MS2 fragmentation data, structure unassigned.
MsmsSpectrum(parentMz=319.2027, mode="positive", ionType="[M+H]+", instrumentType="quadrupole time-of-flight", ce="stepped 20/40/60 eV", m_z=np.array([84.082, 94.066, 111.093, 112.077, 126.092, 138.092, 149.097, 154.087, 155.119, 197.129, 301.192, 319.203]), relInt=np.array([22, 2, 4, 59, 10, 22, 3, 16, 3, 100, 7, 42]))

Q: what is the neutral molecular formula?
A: C18H26N2O3
Q: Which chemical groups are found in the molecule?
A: amide; benzene ring; piperidine
Q: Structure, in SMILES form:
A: CC(=O)N1CCCC(C(=O)NCCOc2cc(C)cc(C)c2)C1
